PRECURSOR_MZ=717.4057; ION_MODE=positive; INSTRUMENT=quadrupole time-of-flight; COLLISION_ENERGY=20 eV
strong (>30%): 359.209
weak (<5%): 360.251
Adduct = [2M+H]+
Neutral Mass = 358.2005
Formula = C19H26N4O3
Fragments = 359.209 C19H27N4O3+
